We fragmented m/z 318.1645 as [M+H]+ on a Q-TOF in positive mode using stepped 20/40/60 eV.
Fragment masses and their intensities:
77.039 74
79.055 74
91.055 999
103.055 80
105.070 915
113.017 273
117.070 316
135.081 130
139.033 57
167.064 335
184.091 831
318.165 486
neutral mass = 317.1562
formula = C17H23N3OS
fragments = 184.091 C8H14N3S+; 167.064 C8H11N2S+; 117.070 C9H9+; 105.070 C8H9+; 91.055 C7H7+
diagnostic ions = 91.055 = benzyl/tropylium, 77.039 = phenyl
smiles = OCCC(NC1CCN(c2nccs2)CC1)c1ccccc1
name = (3R)-3-phenyl-3-{[1-(1,3-thiazol-2-yl)piperidin-4-yl]amino}propan-1-ol
